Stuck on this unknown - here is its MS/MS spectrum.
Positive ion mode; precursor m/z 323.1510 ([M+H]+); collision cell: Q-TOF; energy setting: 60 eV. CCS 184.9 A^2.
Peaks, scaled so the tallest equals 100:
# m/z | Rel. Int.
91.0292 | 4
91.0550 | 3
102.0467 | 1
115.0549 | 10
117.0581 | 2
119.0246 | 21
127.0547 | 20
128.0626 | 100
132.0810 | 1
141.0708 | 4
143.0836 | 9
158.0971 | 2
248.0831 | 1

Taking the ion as [M+H]+, the neutral mass is 323.1510 - 1.0073 = 322.1437 Da.
39 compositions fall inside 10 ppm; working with C18H18N4O2 (+2.3 ppm; RDBE 12).
Sub-formulas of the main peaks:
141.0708 C11H9+, loss of C7H10N4O2
128.0626 C10H8+, loss of C8H11N4O2
127.0547 C10H7+, loss of C8H12N4O2
119.0246 C6H3N2O+, loss of C12H16N2O
115.0549 C9H7+, loss of C9H12N4O2
91.0292 C5H3N2+, loss of C13H16N2O2
Which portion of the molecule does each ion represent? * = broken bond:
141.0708 *Cc1ccccc1C1(C*)CC1
119.0246 *c1ccc(C(N)=O)nc1
115.0549 *c1ccccc1C1(*)CC1
91.0292 *Nc1ccc(*)nc1
The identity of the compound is NC(=O)c1ccc(NC(=O)N2Cc3ccccc3C3(CC3)C2)cn1, formula C18H18N4O2.
